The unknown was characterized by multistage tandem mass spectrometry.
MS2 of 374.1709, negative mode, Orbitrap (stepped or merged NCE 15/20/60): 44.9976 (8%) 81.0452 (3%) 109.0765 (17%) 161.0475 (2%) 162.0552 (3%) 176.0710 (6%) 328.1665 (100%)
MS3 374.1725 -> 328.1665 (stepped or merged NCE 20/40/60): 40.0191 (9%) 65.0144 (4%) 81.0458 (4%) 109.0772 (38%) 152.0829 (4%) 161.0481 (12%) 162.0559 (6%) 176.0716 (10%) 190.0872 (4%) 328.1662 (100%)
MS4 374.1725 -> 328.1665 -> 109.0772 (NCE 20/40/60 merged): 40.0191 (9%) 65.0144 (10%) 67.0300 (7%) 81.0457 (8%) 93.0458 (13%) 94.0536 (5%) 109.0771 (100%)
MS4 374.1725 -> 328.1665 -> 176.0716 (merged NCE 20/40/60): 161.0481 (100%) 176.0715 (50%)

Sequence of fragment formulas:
C19H24N3O5- -(CH2O2)-> C18H22N3O3- -(C12H13NO3)-> C6H9N2-
C19H24N3O5- -(CH2O2)-> C18H22N3O3- -(C8H12N2O)-> C10H10NO2-
How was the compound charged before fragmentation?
[M+HCOO]-
State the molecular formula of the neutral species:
C18H23N3O3
Structure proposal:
COc1cc2c(cc1OC)C(NC(=O)c1cc(C(C)C)[nH]n1)CC2
